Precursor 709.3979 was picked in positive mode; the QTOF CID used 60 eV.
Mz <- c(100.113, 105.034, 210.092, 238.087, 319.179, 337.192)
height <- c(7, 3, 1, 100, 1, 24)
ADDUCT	[2M+H]+
FORMULA	C21H26N2O3
DIAGNOSTIC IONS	105.034 = benzoyl
GROUPS	amide; alcohol; benzene ring
SMILES	CCN(CC(C)(C)O)C(=O)c1ccc(C)c(NC(=O)c2ccccc2)c1
